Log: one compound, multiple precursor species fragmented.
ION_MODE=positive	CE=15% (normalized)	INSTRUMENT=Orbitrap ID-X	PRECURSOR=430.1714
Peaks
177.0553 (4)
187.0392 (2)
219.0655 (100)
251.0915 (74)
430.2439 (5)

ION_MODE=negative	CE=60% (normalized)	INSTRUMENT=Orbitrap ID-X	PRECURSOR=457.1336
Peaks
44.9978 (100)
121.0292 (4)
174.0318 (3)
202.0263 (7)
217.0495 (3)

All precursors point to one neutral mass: 412.1376 from 430.1714 as [M+NH4]+; 412.1354 from 457.1336 as [M+HCOO]-.
formula: C19H24O10
fragments: from the [M+HCOO]- precursor, 202.0263 C11H6O4-, 44.9978 CHO2-
class: Carbohydrates and carbohydrate conjugates
name: Cnidioside B methyl ester
smiles: COC(=O)CCc1cc2ccoc2c(OC)c1OC1OC(CO)C(O)C(O)C1O
